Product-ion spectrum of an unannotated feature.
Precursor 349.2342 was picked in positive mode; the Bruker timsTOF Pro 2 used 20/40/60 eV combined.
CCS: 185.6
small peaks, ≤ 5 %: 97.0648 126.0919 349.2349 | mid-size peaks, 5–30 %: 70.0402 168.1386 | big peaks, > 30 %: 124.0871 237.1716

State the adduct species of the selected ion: [M+H]+. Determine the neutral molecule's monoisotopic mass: 348.2274. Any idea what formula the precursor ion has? C17H29N6O2+. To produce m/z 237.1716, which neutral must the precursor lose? C5H8N2O. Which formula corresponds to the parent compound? C17H28N6O2. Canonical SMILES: CC(CCn1cncn1)NC(c1nc(C(C)C)no1)C1CCOCC1.
